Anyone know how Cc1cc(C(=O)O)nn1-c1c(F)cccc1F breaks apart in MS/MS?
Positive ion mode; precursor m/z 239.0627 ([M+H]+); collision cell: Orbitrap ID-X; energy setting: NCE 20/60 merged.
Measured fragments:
strong (>30%): 239.0623
medium (5-30%): 152.0305 140.0305 148.0304 178.0337 125.0196
weak (<5%): 154.0460 221.0523 54.0337 193.0336 138.0348 153.0385 166.0463
